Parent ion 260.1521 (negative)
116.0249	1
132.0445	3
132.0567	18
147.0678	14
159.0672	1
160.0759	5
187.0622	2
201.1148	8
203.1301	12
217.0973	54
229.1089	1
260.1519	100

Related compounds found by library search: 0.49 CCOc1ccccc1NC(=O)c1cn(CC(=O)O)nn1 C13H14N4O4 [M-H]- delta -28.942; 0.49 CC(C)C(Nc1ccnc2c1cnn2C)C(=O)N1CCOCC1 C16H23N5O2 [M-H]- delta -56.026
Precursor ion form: [M-H]-
Formulas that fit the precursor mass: C13H19N5O (+1.6 ppm), C10H20FN5O2 (-2.8 ppm), C11H24N3O2P (-4.7 ppm), C8H19F4N5 (+6.6 ppm), C12H23NO5 (+6.7 ppm); 7 CHNOPSFCl formulas within 10 ppm
Formula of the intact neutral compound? C13H19N5O
Major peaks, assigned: 217.0973 C10H11N5O-, 203.1301 C11H15N4-, 201.1148 C11H13N4-, 147.0678 C7H7N4-, 132.0567 C7H6N3-
What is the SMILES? Cn1ncc2c(NC(C(=O)NC)C(C)C)ccnc21
Identity: N,3-dimethyl-2-({1-methyl-1H-pyrazolo[3,4-b]pyridin-4-yl}amino)butanamide
Instrument: Bruker timsTOF Pro 2
CE: stepped 20/40/60 eV
Collision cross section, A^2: 163.3
